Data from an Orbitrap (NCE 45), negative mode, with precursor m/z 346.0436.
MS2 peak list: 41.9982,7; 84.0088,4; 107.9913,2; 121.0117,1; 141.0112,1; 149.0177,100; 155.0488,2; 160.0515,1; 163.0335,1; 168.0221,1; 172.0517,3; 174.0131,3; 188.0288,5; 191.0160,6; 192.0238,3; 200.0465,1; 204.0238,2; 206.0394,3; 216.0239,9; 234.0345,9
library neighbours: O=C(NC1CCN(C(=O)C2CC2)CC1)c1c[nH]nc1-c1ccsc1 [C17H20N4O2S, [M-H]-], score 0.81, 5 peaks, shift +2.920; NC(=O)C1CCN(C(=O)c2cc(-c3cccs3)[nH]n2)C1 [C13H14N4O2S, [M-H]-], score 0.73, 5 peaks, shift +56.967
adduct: [M-H]-
formula: C16H14ClN3O2S
precursor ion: C16H13ClN3O2S-
diagnostic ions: 41.9982 = cyanate
smiles: O=C(NCC(O)c1cccc(Cl)c1)c1cn[nH]c1-c1ccsc1
